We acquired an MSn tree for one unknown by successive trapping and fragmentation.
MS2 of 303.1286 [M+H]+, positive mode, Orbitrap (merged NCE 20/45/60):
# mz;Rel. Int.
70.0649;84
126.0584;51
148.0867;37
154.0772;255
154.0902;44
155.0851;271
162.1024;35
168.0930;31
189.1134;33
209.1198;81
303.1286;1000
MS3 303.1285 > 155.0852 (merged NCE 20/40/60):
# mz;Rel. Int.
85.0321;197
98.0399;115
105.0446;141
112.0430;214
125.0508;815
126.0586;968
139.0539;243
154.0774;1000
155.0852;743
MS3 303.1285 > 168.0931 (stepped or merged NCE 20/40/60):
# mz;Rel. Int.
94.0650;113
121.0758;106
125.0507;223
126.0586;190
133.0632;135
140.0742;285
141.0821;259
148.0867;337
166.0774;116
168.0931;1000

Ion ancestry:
C12H20FN4O2S+ -(C4H9NO2S)-> C8H11FN3+
{"formula": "C12H19FN4O2S", "smiles": "CCc1ncnc(N2CCC(N(C)S(C)(=O)=O)C2)c1F"}
